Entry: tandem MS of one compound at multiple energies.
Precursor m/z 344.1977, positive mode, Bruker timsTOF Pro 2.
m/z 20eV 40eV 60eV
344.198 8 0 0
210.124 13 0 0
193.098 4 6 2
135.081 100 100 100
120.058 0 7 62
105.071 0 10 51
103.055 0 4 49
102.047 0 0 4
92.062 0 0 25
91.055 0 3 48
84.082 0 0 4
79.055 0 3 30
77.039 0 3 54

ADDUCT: [M+H]+
FRAGMENTS: 210.124 C10H16N3O2+, 135.081 C9H11O+, 120.058 C6H6N3+, 105.071 C8H9+, 103.055 C8H7+, 92.062 C7H8+, 91.055 C7H7+, 79.055 C6H7+
FORMULA: C19H25N3O3
SMILES: COc1cc(CNC(=O)c2c(C)nc(C(C)(C)C)[nH]c2=O)ccc1C
